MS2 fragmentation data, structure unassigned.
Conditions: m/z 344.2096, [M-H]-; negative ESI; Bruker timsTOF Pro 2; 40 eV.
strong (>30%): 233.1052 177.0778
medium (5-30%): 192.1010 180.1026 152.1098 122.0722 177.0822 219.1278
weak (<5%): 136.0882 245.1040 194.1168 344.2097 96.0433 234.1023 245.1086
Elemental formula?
C18H27N5O2
How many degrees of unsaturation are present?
8
What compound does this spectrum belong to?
1-cyclohexyl-N-{[2-(dimethylamino)pyrimidin-4-yl]methyl}-5-oxopyrrolidine-3-carboxamide
What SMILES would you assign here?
CN(C)c1nccc(CNC(=O)C2CC(=O)N(C3CCCCC3)C2)n1
